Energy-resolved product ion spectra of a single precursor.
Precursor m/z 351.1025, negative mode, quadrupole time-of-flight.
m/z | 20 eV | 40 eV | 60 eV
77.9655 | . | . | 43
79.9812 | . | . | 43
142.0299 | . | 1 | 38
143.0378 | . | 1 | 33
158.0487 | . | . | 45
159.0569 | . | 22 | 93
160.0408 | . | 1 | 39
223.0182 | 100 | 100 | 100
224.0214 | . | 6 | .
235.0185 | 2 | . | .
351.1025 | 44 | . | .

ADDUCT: [M-H]-
FORMULA: C16H20N2O5S
SMILES: CC(C)CC(CNS(=O)(=O)c1ccc2[nH]c(=O)ccc2c1)C(=O)O
